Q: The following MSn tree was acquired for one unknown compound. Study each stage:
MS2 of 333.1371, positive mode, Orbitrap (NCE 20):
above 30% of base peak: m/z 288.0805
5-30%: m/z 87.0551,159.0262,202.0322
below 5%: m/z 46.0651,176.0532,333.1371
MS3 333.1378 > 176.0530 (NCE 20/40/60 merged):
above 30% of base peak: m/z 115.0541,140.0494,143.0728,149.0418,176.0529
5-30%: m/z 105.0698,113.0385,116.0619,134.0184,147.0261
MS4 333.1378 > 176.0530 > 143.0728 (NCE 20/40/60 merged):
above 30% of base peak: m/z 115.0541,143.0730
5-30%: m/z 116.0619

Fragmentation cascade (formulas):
C16H21N4O2S+ -(C6H11N3O2)-> C10H10NS+ -(HS)-> C10H9N+
Adduct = [M+H]+
Formula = C16H20N4O2S
Smiles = CN(C)C(CNC(=O)N1CCNC1=O)c1csc2ccccc12
